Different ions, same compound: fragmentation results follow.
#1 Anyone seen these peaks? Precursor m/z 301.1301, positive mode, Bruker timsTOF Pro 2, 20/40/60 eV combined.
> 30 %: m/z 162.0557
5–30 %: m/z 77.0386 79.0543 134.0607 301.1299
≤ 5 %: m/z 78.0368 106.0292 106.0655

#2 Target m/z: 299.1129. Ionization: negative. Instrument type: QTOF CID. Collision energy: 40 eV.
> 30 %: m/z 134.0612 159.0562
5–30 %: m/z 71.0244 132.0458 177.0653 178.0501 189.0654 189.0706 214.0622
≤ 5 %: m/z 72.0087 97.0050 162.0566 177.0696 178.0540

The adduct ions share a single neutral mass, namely 300.1228 from 301.1301 as [M+H]+, 300.1202 from 299.1129 as [M-H]-.
Formula: C15H16N4O3
Fragments: from the [M-H]- precursor, 189.0654 C10H9N2O2-; 177.0653 C9H9N2O2-; 159.0562 C9H7N2O-; 134.0612 C8H8NO-; 132.0458 C8H6NO-
Smiles: O=C(NCc1nc(C2CC2)no1)c1cc2c([nH]c1=O)CCC2
